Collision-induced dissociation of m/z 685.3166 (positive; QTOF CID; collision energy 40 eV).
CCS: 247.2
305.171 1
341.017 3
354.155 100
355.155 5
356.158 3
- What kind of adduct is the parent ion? [2M+Na]+
- Which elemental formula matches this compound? C16H21N5O3
